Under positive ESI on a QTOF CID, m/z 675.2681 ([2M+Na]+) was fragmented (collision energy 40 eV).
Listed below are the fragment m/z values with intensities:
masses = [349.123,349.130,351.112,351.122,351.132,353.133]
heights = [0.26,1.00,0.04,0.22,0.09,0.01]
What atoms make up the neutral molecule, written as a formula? C16H23ClN2O3
Which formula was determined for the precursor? C32H46Cl2N4NaO6+
